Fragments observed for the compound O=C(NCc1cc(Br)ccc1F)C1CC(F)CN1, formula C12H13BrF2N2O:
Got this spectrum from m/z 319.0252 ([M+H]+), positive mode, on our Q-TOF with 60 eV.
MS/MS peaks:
strong (>30%): 68.0500 88.0561
medium (5-30%): 107.0296 108.0370 186.9556
CCS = 168.2
